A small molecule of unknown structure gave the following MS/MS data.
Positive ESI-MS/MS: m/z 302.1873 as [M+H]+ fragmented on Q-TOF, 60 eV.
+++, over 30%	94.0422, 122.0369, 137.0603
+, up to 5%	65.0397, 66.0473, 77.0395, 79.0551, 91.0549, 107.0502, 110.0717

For [M+H]+ the neutral molecule weighs 302.1873 - 1.0073 = 301.1800.
Searched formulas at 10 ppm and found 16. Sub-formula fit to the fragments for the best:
C14H24FN3O3 -0.5 ppm, 100%
C10H23N9S +1.0 ppm, 100%
C17H23N3O2 +3.3 ppm, 100%
C12H24ClN7 +6.1 ppm, 100%
No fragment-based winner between C17H23N3O2 and C10H23N9S; C17H23N3O2 is assigned (+3.3 ppm, RDBE 8).
Can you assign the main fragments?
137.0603 C8H9O2+, loss of C9H15N3
91.0549 C7H7+, loss of C10H17N3O2; benzyl/tropylium
77.0395 C6H5+, loss of C11H19N3O2; phenyl
66.0473 C5H6+, loss of C12H18N3O2
Bond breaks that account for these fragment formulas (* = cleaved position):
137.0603 *Cc1ccc(OC)c(O)c1
Pretty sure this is 5-{[(1-cyclopentyl-5-methyl-1H-pyrazol-4-yl)amino]methyl}-2-methoxyphenol, C17H23N3O2, SMILES COc1ccc(CNc2cnn(C3CCCC3)c2C)cc1O.
